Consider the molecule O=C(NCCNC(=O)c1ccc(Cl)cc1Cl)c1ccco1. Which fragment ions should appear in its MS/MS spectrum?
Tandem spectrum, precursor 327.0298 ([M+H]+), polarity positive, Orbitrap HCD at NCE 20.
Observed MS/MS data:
# tall [above 30% of base peak]
137.071, 138.055, 172.956, 215.998, 327.030
# medium [5-30%]
215.014, 309.020
# short [below 5%]
259.004
